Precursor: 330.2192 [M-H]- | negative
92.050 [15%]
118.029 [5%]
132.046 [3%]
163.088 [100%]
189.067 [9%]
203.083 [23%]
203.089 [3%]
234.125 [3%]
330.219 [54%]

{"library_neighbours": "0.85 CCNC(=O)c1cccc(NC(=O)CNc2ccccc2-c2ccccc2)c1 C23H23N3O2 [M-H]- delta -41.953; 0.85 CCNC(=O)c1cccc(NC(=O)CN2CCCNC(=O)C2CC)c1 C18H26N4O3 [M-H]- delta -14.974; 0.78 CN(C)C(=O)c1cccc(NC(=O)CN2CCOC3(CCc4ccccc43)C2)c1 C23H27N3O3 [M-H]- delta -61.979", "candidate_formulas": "C19H29N3O2 (+1.5 ppm), C16H30FN3O3 (-1.9 ppm), C14H29F4N3O (+5.4 ppm), C12H26FN9O (+6.2 ppm); 13 CHNOPSFCl formulas within 10 ppm", "formula": "C19H29N3O2", "fragments": "234.125 C12H16N3O2-, 203.083 C11H11N2O2-, 189.067 C10H9N2O2-, 163.088 C9H11N2O-, 118.029 C7H4NO-, 92.050 C6H6N-", "smiles": "CCNC(=O)c1cccc(NC(=O)CN(C)C2CCC(C)CC2)c1", "instrument": "Bruker timsTOF Pro 2", "collision_energy": "40 eV", "ccs": "191.9"}
